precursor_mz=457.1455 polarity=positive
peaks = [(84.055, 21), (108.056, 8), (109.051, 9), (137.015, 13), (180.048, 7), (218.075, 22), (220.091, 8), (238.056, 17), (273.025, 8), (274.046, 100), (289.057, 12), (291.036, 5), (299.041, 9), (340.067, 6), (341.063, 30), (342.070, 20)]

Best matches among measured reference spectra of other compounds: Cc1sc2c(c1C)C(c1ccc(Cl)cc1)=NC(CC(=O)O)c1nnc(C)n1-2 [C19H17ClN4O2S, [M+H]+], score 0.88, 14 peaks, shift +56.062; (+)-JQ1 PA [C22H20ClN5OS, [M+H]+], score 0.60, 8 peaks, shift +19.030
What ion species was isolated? [M+H]+
Molecule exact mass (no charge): 456.1387
Suggest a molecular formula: C23H25ClN4O2S
Functional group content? ester, benzene ring, thiophene, aryl chloride
What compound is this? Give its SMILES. Cc1sc2c(c1C)C(c1ccc(Cl)cc1)=NC(CC(=O)OC(C)(C)C)c1nnc(C)n1-2
What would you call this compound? (-)-JQ1
Which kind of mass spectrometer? Orbitrap ID-X
Energy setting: 60% (normalized)
